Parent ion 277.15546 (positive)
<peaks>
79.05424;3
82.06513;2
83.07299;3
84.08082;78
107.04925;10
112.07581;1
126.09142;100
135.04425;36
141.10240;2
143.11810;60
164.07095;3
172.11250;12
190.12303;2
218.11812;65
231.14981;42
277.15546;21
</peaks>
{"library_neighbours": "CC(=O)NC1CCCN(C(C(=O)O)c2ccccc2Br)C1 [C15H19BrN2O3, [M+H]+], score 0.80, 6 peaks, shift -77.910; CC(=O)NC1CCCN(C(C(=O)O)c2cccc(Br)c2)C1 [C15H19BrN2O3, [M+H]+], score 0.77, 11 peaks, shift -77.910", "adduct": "[M+H]+", "neutral_mass": "276.1474", "candidate_formulas": "C12H21FN2O4 (-1.3 ppm), C15H20N2O3 (+2.9 ppm), C13H25O4P (-3.1 ppm), C13H22F2N2S (+3.6 ppm), C14H25ClO3 (-3.8 ppm); 6 CHNOPSFCl formulas within 5 ppm", "formula": "C15H20N2O3", "precursor_ion": "C15H21N2O3+", "fragments": "231.14981 C14H19N2O+; 218.11812 C13H16NO2+; 172.11250 C12H14N+; 143.11810 C7H15N2O+; 135.04425 C8H7O2+; 126.09142 C7H12NO+; 107.04925 C7H7O+; 84.08082 C5H10N+", "smiles": "CC(=O)NC1CCCN(C(C(=O)O)c2ccccc2)C1", "instrument": "Orbitrap ID-X", "collision_energy": "NCE 30%"}
